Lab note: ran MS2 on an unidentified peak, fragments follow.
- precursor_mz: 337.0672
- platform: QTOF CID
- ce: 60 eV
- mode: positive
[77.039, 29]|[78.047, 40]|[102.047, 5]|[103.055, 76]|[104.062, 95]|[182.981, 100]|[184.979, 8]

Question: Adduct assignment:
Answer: [M+H]+
Question: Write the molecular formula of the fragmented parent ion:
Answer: C14H18BrN4O+
Question: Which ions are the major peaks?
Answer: 182.981 C8H8Br+, 104.062 C8H8+, 103.055 C8H7+
Question: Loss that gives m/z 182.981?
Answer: C6H10N4O
Question: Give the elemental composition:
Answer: C14H17BrN4O
Question: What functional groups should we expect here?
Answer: amide, benzene ring, aryl bromide
Question: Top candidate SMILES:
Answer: n1nn(Cc2cccc(C)c2Br)cc1CCNC(C)=O
